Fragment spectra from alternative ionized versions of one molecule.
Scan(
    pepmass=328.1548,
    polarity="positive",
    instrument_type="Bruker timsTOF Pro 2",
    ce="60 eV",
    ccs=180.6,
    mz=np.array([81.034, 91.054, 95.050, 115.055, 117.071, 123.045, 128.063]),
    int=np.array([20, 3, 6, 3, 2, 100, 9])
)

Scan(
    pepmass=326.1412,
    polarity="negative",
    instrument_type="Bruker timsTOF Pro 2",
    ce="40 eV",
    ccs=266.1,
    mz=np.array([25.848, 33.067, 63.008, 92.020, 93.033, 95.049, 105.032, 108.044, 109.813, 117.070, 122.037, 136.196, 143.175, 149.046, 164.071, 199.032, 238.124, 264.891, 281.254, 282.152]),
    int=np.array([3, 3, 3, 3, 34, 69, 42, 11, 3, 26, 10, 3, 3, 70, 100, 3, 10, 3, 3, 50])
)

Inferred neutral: 327.1475 from 328.1548 as [M+H]+, 327.1485 from 326.1412 as [M-H]-
Determine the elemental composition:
C19H21NO4
Top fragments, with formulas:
from the [M+H]+ precursor, 128.063 C10H8+, 123.045 C7H7O2+, 95.050 C6H7O+, 81.034 C5H5O+
Please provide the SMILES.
O=C(c1cc(C)oc1C)N1CCC(C(=O)O)(c2ccccc2)CC1
